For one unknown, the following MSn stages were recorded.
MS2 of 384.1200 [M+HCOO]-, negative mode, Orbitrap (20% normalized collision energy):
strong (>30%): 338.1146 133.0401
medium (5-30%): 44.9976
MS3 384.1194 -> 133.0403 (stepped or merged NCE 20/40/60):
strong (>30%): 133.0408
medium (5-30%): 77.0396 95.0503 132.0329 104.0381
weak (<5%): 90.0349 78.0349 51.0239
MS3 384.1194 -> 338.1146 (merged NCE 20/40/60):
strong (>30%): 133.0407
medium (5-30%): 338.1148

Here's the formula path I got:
C19H18N3O6- -(C12H13NO5)-> C7H5N2O-
C19H18N3O6- -(CH2O2)-> C18H16N3O4-
1. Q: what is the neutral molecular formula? C18H17N3O4
2. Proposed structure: COC(=O)c1ccc(C(=O)NCCn2cc(-c3ccco3)cn2)cc1
